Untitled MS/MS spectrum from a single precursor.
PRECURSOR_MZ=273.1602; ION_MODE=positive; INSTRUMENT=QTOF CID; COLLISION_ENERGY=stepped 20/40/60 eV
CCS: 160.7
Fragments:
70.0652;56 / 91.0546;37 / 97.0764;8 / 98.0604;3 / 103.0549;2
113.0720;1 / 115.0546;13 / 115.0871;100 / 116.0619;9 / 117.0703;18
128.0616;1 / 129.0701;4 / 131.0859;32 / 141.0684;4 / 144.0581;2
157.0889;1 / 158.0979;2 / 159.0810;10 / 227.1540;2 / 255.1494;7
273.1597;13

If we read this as [M+H]+, the neutral should be 273.1602 - 1.0073 = 272.1529 Da.
A 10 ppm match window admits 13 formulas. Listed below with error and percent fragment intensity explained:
C7H22FN6O2P +1.2 ppm, 79%
C16H20N2O2 +1.6 ppm, 98%
C9H17FN8O +7.3 ppm, 94%
Alternative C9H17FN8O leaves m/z 227.1540 unexplained; C16H20N2O2 annotates it as C15H19N2+.
Final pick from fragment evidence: C16H20N2O2, at +1.6 ppm, RDBE 8.
Reading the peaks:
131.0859 C10H11+, loss of C6H10N2O2
117.0703 C9H9+, loss of C7H12N2O2
115.0871 C5H11N2O+, loss of C11H10O
91.0546 C7H7+, loss of C9H14N2O2; benzyl/tropylium
70.0652 C4H8N+, loss of C12H13NO2
It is N-(2-oxopiperidin-3-yl)-2-[(1S,2R)-2-phenylcyclopropyl]acetamide, C16H20N2O2; SMILES string O=C(CC1CC1c1ccccc1)NC1CCCNC1=O.
